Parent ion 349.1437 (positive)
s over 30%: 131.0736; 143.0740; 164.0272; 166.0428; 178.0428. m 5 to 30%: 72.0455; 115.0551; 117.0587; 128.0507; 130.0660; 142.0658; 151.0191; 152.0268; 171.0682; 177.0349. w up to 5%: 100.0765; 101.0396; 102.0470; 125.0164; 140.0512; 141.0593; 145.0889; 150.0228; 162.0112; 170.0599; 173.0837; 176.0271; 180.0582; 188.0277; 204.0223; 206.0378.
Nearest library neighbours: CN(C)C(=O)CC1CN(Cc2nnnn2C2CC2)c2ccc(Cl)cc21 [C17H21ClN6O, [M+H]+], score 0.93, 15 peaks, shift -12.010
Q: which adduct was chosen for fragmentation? [M+H]+
What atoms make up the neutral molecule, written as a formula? C17H21ClN4O2
Unsaturation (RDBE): 9
Propose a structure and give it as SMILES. CCc1nnc(CN2CC(CC(=O)N(C)C)c3cc(Cl)ccc32)o1
Name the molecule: 2-{5-chloro-1-[(5-ethyl-1,3,4-oxadiazol-2-yl)methyl]-2,3-dihydro-1H-indol-3-yl}-N,N-dimethylacetamide
Which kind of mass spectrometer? Bruker timsTOF Pro 2
Collision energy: 60 eV
Collision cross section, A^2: 178.4
